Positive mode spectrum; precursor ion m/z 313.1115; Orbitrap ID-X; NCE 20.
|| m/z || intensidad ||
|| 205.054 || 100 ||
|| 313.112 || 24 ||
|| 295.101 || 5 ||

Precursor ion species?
[M+H]+
Formula:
C16H16N4OS
Groups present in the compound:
methoxy, benzene ring, pyrazole
Structure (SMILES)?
COc1ccc(Sc2nccnc2-n2nc(C)cc2C)cc1
